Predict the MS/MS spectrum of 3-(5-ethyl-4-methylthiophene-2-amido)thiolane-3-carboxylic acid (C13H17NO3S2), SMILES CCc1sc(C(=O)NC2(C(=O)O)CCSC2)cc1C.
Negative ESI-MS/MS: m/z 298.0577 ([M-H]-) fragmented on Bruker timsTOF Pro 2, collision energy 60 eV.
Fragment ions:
**strong [> 30 %]** 125.043
**medium [5–30 %]** 110.019; 80.980; 70.995
**weak [≤ 5 %]** 123.028; 109.012
